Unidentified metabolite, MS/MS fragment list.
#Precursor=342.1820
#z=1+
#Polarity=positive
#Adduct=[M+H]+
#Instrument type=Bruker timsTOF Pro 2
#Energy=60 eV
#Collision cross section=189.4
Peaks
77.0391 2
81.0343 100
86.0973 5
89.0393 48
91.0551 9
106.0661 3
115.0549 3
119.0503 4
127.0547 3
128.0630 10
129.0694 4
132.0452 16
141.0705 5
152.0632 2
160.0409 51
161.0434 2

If [M+H]+ is correct, the neutral compound is 342.1820 - 1.0073 = 341.1747 Da.
Got 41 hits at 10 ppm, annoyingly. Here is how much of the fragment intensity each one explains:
C12H23N9OS +0.3 ppm, 98%
C19H23N3O3 +2.3 ppm, 98%
C13H24N7O2P +5.3 ppm, 98%
C12H20FN9O2 +6.8 ppm, 98%
Tie-break: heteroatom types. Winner C19H23N3O3 (+2.3 ppm, RDBE 10); runner-up C12H23N9OS needs more element kinds.
Can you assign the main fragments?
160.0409 C9H6NO2+, loss of C10H18N2O
132.0452 C8H6NO+, loss of C11H18N2O2
119.0503 C8H7O+, loss of C11H17N3O2
106.0661 C7H8N+, loss of C12H16N2O3
91.0551 C7H7+, loss of C12H17N3O3; benzyl/tropylium
89.0393 C7H5+, loss of C12H19N3O3
86.0973 C5H12N+, loss of C14H12N2O3
81.0343 C5H5O+, loss of C14H19N3O2
Structural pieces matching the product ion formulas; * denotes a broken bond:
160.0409 *C(=O)NCc1cccc(C(*)=O)c1
119.0503 *Cc1cccc(C(*)=O)c1
106.0661 *NCc1cccc(*)c1
91.0551 *Cc1cccc(*)c1
Hence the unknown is CN(C(=O)NCc1cccc(C(=O)NCc2ccco2)c1)C1CCC1, corresponding to C19H23N3O3.
